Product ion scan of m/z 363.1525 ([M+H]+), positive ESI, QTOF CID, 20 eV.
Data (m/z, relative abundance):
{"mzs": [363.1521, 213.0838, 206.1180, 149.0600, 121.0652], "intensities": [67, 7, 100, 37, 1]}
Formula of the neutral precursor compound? C19H20F2N2O3. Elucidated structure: O=C(OC)c1ccc(CN(CC)CC(=O)Nc2c(F)cccc2F)cc1.
